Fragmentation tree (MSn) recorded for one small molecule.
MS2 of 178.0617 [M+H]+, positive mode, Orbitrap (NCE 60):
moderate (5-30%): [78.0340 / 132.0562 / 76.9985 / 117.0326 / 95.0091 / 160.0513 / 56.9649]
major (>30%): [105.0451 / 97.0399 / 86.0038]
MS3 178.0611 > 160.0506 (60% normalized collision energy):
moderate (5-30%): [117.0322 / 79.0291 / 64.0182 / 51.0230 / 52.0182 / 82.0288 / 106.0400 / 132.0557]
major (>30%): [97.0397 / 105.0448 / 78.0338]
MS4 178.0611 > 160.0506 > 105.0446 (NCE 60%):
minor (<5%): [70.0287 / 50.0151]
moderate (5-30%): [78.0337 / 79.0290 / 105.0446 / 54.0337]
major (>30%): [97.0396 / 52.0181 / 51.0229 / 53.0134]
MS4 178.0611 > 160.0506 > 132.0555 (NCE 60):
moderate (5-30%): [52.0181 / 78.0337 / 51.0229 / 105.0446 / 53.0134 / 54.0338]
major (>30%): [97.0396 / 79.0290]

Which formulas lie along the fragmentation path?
C8H8N3O2+ -(H2O)-> C8H6N3O+ -(C2HNO)-> C6H5N2+
C8H8N3O2+ -(H2O)-> C8H6N3O+ -(CO)-> C7H6N3+
Give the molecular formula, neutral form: C8H7N3O2
Molecular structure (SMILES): Cc1nn2cccnc2c1C(=O)O
